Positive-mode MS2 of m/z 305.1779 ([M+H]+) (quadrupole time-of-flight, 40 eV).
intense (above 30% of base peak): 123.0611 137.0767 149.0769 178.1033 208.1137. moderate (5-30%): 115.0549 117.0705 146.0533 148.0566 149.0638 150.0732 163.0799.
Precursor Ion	C16H22FN4O+
Formula	C16H21FN4O
Smiles	CCn1nncc1CN1CCOC(c2ccc(F)c(C)c2)C1
